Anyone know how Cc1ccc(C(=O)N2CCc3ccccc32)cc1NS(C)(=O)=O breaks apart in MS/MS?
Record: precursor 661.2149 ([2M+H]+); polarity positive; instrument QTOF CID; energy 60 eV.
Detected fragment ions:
331.1112:675[C17H19N2O3S+] 214.0331:58 212.0378:999[C9H10NO3S+] 146.0605:82[C9H8NO+] 105.0579:29[C7H7N+]
